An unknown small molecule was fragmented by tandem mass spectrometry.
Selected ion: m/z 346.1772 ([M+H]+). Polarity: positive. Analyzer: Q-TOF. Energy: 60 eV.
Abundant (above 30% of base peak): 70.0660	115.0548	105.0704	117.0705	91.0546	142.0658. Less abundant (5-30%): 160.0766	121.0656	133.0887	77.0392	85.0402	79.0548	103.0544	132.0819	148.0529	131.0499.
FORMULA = C18H23N3O4
SMILES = COC(=O)C(C)(CNC(=O)N1CC(=O)N(C2CC2)C1)c1ccccc1
NAME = methyl 3-[(3-cyclopropyl-4-oxoimidazolidine-1-carbonyl)amino]-2-methyl-2-phenylpropanoate
